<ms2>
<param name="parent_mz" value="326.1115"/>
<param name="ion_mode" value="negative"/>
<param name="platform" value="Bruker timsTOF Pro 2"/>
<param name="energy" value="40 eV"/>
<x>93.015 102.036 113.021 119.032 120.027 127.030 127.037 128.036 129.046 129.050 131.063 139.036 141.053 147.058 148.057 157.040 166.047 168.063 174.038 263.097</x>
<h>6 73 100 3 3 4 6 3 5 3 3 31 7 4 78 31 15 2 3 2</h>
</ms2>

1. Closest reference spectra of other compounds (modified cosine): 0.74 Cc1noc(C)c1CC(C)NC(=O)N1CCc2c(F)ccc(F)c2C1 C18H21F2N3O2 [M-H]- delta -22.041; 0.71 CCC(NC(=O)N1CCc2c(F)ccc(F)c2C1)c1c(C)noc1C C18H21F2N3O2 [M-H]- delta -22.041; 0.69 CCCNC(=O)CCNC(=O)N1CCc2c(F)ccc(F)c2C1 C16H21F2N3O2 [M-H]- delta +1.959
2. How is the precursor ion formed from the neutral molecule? [M-H]-
3. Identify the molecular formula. C18H15F2N3O
4. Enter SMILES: N#Cc1cccc(CNC(=O)N2CCc3c(F)ccc(F)c3C2)c1
